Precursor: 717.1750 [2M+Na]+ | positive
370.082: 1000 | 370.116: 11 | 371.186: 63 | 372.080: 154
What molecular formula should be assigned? C18H18ClNO4
MS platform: Bruker timsTOF Pro 2
Collision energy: 20 eV
Collision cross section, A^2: 268.2
